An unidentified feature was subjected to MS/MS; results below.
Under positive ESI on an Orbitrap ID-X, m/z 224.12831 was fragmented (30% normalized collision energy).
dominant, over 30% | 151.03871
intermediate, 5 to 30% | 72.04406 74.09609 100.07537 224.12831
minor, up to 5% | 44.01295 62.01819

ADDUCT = [M+H]+
FORMULA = C12H17NO3
SMILES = CCN(CC)C(=O)c1ccc(O)c(OC)c1
NAME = Ethamivan
